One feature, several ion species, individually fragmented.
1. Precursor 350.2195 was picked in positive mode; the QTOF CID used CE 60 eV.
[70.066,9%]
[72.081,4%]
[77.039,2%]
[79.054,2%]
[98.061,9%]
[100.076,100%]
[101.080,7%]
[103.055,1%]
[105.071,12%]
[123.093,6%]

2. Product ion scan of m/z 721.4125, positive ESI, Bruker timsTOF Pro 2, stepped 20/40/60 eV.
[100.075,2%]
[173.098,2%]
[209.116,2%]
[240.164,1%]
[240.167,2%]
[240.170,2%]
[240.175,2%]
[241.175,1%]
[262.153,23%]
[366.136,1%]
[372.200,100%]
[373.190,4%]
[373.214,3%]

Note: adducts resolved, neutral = 349.2122 from 350.2195 as [M+H]+, 349.2116 from 721.4125 as [2M+Na]+.
formula	C17H27N5O3
fragments	from the [2M+Na]+ precursor, 372.200 C17H27N5NaO3+, 262.153 C12H21N3NaO2+
smiles	CC(c1nc(C2CC2)no1)N1CCN(C(=O)CN2CCOCC2)CC1
